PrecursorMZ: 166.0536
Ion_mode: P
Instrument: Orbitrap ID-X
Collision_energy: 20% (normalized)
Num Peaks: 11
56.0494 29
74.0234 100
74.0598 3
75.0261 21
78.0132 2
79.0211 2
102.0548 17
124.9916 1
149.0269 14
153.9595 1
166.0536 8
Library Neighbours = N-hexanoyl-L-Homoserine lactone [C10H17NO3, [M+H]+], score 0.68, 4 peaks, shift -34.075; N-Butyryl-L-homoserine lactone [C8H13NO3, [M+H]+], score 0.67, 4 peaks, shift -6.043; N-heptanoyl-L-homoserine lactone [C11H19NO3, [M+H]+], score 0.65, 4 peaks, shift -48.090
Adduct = [M+H]+
Formula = C5H11NO3S
Fragments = 75.0261 C3H7S+; 74.0234 C2H4NO2+; 56.0494 C3H6N+
Class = Carboxylic acids and derivatives / Amino acids, peptides, and analogues
Np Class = Amino acids and Peptides > Small peptides > Aminoacids
Smiles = C[S+]([O-])CCC(N)C(=O)O
